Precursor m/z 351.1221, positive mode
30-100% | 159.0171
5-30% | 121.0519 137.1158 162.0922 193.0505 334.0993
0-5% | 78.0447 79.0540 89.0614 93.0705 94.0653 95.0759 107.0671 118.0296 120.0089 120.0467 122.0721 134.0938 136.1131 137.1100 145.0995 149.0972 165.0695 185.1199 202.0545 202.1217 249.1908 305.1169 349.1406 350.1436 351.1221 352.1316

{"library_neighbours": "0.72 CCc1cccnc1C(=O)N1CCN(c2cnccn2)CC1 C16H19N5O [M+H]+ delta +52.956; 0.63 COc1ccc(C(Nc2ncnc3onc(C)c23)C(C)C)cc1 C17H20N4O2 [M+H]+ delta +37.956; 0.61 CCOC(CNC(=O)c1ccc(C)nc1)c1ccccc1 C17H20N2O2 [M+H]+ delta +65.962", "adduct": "[M+Na]+", "formula": "C17H17FN4O2", "precursor_ion": "C17H17FN4NaO2+", "smiles": "C(N)(=O)c1ccc(C(=O)N2CCN(C3CC3)c3ccc(F)cc32)[nH]1", "instrument": "Bruker timsTOF Pro 2", "collision_energy": "20/40/60 eV combined", "ccs": "186.6"}
